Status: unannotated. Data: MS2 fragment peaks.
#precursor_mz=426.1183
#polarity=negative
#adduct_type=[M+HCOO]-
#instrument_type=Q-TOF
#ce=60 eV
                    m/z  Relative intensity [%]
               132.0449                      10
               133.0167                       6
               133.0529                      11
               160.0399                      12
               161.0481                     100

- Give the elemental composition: C19H18F3NO4
- Top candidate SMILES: O=C1CCc2cc(OCC(O)COc3cccc(C(F)(F)F)c3)ccc2N1
- Library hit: 6-{2-hydroxy-3-[3-(trifluoromethyl)phenoxy]propoxy}-1,2,3,4-tetrahydroquinolin-2-one
